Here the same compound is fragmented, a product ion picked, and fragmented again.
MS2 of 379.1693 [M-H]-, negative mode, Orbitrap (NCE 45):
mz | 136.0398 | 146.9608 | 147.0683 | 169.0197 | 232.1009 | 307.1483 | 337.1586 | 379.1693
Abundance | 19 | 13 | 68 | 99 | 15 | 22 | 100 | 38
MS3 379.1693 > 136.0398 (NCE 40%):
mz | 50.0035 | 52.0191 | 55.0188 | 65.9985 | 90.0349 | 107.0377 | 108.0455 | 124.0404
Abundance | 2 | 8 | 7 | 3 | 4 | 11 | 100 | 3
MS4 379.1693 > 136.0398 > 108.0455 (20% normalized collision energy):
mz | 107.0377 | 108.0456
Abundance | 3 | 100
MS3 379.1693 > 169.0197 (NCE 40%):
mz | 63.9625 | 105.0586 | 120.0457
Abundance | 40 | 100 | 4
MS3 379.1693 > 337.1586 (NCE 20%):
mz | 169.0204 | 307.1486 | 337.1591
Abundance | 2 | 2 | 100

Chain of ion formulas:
C19H27N2O4S- -(C12H20NO2)-> C7H7NO2S-
C19H27N2O4S- -(C2H2O)-> C17H25N2O3S-
- Formula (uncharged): C19H28N2O4S
- Any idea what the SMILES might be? CC(=O)Nc1cc(S(=O)(=O)N2CCCC(CC3CCOC3)C2)ccc1C
